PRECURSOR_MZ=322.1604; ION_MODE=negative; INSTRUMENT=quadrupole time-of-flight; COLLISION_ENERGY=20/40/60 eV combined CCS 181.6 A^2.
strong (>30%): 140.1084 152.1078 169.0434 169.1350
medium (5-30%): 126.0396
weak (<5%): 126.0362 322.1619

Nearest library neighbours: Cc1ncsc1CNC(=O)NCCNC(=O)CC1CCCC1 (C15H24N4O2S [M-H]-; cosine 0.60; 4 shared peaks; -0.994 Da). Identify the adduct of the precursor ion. [M-H]-. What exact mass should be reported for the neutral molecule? 323.1667. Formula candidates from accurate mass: C9H25N9S2 (+0.8 ppm), C16H25N3O2S (+2.9 ppm), C11H26ClN7S (+5.5 ppm), C21H25NS (-9.6 ppm); 28 CHNOPSFCl formulas within 10 ppm. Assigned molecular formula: C16H25N3O2S. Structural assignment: Cc1ccc(CNC(=O)NCCC(=O)NC2CCCCC2)s1. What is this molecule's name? N-cyclohexyl-3-({[(5-methylthiophen-2-yl)methyl]carbamoyl}amino)propanamide.
